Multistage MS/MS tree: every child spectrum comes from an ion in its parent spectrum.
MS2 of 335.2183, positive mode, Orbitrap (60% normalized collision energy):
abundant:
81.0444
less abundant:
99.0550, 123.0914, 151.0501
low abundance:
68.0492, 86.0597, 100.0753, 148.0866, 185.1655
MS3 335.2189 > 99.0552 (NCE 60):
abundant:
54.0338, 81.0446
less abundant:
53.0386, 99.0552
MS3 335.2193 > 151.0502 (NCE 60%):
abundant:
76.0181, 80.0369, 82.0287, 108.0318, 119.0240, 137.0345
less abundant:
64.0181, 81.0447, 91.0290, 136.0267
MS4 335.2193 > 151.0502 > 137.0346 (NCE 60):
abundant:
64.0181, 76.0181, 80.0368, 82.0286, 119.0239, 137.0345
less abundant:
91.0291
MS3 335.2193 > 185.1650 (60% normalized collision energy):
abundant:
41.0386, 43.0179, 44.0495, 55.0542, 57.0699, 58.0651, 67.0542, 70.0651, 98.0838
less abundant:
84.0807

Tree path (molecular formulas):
C16H27N6O2+ -(C9H20N4)-> C7H7N2O2+ -(CH2)-> C6H5N2O2+
What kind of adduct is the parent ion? [M+H]+
Elemental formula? C16H26N6O2
Assigned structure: CCn1c(C2CC(OC)CN2Cc2ccnn2C(C)C)n[nH]c1=O
